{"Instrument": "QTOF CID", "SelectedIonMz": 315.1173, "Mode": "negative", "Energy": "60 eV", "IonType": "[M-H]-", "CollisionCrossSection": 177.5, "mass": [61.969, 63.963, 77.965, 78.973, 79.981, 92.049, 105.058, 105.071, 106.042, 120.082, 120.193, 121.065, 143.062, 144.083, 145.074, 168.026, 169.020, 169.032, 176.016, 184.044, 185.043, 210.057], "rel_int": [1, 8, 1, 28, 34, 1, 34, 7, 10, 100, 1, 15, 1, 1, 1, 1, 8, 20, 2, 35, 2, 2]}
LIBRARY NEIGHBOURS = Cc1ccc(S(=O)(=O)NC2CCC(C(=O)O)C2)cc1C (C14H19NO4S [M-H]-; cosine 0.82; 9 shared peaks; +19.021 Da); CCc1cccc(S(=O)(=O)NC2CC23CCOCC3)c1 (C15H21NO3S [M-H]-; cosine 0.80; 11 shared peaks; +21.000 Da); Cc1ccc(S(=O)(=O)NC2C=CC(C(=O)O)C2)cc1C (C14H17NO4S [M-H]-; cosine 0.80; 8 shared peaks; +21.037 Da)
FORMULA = C17H20N2O2S
SMILES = CCc1cccc(S(=O)(=O)NC2CCc3ncccc3C2)c1
